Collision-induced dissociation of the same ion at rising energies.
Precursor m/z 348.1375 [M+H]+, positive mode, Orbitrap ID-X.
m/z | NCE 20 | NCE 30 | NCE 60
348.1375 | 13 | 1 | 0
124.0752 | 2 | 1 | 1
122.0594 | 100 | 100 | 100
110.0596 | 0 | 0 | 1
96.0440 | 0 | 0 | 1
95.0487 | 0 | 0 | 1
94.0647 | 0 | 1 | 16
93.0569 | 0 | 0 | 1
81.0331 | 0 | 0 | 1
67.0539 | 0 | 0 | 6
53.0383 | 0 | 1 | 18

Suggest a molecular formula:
C17H21N3O3S
Which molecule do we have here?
N-{1-[(6-METHOXYPYRIDIN-3-YL)METHYL]PYRROLIDIN-3-YL}BENZENESULFONAMIDE
Structure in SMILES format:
c1cc(CN2CCC(NS(=O)(=O)c3ccccc3)C2)cnc1OC
